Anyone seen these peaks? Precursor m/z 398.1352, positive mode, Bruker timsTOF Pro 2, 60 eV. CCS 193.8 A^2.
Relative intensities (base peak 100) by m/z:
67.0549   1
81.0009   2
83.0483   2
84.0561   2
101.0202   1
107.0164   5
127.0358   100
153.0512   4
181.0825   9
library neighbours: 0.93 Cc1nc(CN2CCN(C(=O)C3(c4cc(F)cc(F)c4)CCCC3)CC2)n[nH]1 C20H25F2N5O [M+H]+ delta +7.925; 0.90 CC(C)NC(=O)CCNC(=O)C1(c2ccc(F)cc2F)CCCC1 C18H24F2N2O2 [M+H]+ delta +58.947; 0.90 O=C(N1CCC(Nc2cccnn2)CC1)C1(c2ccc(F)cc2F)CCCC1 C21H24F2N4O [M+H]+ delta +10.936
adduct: [M+H]+
neutral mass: 397.1272
candidate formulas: C18H21F2N3O3S (+1.9 ppm), C17H29Cl2NO3S (+8.6 ppm), C15H22ClF6NO2 (+9.1 ppm); 140 CHNOPSFCl formulas within 10 ppm
formula: C18H21F2N3O3S
fragments: 181.0825 C11H11F2+; 153.0512 C9H7F2+; 127.0358 C7H5F2+; 107.0164 C3H7O2S+
smiles: N(C(=O)C1(c2cc(F)cc(F)c2)CCCC1)c1ccn(CCS(C)(=O)=O)n1
